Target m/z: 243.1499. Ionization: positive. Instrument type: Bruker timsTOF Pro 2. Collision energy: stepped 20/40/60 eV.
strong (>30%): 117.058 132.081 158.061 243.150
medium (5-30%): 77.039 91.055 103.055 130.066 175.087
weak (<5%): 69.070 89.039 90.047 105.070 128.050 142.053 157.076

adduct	[M+H]+
formula	C15H18N2O
smiles	Cn1cc(C(=O)NC2CCCC2)c2ccccc21
name	N-cyclopentyl-1-methyl-1H-indole-3-carboxamide
